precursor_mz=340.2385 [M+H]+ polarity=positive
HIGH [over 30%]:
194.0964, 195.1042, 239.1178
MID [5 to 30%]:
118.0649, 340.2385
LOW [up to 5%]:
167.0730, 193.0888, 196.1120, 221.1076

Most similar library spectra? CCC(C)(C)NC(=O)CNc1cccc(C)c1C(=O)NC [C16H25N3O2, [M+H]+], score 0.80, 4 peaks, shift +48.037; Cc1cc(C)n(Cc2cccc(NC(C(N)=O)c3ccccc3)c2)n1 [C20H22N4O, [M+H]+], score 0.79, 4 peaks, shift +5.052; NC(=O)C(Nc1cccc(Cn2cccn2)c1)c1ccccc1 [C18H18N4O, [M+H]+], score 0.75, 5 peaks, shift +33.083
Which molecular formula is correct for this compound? C21H29N3O
Fragmentation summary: 239.1178 C15H15N2O+; 195.1042 C14H13N+; 194.0964 C14H12N+
Present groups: amide; tertiary amine; benzene ring; pyridine
What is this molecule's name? disopyramide
Give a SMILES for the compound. CC(C)N(CCC(C(N)=O)(c1ccccc1)c1ccccn1)C(C)C
Instrument: Orbitrap ID-X
CE: merged NCE 20/30/60
